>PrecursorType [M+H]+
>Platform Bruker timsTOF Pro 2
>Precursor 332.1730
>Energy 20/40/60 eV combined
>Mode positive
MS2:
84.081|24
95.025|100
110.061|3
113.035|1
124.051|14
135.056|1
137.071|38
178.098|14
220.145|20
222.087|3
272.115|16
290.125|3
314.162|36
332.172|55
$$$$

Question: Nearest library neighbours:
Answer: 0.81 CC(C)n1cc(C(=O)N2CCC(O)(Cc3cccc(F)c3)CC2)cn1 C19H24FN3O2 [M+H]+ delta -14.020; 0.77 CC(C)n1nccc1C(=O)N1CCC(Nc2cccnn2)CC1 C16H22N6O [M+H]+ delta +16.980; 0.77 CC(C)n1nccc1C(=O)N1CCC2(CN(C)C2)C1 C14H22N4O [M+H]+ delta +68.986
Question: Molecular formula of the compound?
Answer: C16H21N5O3
Question: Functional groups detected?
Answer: carboxylic acid; amide; piperidine; pyrazole
Question: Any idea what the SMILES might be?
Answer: O=C(O)c1cnn(C2CCN(C(=O)c3ccnn3CCC)CC2)c1
